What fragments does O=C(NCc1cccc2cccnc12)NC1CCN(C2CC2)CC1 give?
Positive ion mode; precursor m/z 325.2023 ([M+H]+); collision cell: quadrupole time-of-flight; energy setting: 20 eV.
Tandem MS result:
325.203 39
185.072 59
167.118 100
159.092 88
142.066 25
141.139 8
124.113 4
CCS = 178.0
